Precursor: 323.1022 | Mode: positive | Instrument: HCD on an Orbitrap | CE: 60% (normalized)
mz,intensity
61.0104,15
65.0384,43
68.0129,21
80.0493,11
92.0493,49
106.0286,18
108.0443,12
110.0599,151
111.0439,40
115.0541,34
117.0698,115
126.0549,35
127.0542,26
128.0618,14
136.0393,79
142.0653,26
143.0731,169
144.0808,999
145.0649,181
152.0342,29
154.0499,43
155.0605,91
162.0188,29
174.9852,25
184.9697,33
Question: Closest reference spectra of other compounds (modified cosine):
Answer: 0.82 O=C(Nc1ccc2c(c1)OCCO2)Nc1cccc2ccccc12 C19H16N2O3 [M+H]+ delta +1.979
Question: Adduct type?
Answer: [M+H]+
Question: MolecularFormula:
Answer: C18H14N2O4
Question: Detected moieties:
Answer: carboxylic acid, phenol, urea, benzene ring
Question: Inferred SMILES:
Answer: O=C(Nc1cc(O)cc(C(=O)O)c1)Nc1ccc2ccccc2c1
Question: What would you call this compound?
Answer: FzM1.8
